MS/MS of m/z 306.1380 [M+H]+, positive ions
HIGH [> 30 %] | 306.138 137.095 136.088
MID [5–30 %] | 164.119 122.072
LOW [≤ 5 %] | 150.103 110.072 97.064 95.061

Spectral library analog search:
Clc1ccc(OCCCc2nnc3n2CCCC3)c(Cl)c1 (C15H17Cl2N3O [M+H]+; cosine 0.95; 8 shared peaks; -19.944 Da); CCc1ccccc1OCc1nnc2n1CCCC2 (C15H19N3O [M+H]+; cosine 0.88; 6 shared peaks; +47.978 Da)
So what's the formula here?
C16H20ClN3O
Output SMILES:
Cc1cc(Cl)ccc1OCCCc1nnc2n1CCCC2
MS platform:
Bruker timsTOF Pro 2
Collision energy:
20/40/60 eV combined
Collision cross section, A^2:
175.3
